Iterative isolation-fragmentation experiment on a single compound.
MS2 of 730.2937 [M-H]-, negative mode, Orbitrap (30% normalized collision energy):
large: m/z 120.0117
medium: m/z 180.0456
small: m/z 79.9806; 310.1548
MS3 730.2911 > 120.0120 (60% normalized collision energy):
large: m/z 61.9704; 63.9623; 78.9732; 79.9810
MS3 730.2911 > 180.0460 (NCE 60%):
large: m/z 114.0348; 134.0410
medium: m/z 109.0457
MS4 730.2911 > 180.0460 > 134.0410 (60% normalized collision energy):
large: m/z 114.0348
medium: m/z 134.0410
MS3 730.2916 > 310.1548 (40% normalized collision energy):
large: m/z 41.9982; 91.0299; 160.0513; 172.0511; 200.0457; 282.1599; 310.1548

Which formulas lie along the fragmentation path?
C35H45FN5O9S- -(C32H39FN4O7)-> C3H6NO2S-
Question: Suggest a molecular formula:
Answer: C35H46FN5O9S
Question: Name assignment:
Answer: Danoprevir
Question: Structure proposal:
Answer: CC(C)(C)OC(=O)NC1CCCCCC=CC2CC2(C(=O)NS(=O)(=O)C2CC2)NC(=O)C2CC(OC(=O)N3Cc4cccc(F)c4C3)CN2C1=O
